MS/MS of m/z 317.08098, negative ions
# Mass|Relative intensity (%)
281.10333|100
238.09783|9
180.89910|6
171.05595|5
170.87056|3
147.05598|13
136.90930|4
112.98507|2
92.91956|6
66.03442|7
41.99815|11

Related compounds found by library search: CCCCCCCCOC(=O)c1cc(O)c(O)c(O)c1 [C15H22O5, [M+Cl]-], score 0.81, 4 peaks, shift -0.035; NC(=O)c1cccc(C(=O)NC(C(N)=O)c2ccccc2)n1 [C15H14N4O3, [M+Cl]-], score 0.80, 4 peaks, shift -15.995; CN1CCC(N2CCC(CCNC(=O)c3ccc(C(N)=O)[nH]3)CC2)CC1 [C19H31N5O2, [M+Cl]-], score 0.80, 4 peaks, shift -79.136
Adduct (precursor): [M+Cl]-
What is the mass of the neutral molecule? 282.1117
So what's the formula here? C15H14N4O2
Which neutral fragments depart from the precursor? ClH (hydrogen chloride) to 281.10333
Compound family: Indolines
functional_groups: lactam, urea, benzene ring
Give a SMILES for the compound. c1(C(C)=C2C(=O)Nc3ccc(NC(N)=O)cc32)ccc[nH]1
Instrument: Orbitrap ID-X
Which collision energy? NCE 15/20/60 merged
